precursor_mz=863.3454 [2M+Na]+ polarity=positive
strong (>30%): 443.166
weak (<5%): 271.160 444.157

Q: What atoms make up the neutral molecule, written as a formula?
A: C21H23F3N4O2
Q: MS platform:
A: Bruker timsTOF Pro 2
Q: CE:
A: 20 eV
Q: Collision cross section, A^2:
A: 285.7
